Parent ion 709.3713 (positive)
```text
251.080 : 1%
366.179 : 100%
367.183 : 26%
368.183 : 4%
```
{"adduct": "[2M+Na]+", "formula": "C19H25N3O3", "fragments": "366.179 C19H25N3NaO3+", "groups": "alcohol, urea, benzene ring, piperidine", "smiles": "Cc1ccc(-c2nc(CCNC(=O)N3CCCC(CO)C3)co2)cc1", "instrument": "Bruker timsTOF Pro 2", "collision_energy": "40 eV", "ccs": "260.9"}
